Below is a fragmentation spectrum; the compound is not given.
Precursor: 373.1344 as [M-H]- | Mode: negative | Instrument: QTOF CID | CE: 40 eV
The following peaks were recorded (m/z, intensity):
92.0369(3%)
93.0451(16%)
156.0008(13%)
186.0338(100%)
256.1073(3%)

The [M-H]- assignment implies a neutral mass of 373.1344 + 1.0073 = 374.1417 Da.
Considering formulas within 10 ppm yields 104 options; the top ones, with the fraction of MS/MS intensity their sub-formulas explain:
C18H19F5N2O -0.2 ppm, 100%
C16H16F2N8O +0.4 ppm, 100%
C18H22N4O3S +1.1 ppm, 100%
C13H17F3N8O2 -2.6 ppm, 100%
C15H20F6N2O2 -3.3 ppm, 100%
Although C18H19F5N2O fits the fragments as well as C18H22N4O3S does, the formula is C18H22N4O3S (+1.1 ppm, RDBE 10).
Taking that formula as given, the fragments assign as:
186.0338 C6H8N3O2S-, loss of C12H13NO
156.0008 C5H4N2O2S-, loss of C13H17N2O
93.0451 C5H5N2-, loss of C13H16N2O3S
With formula C18H22N4O3S, the structure that explains the spectrum is C1CCC(NC(=O)Nc2ccc(S(=O)(=O)NC)cn2)(c2ccccc2)C1.
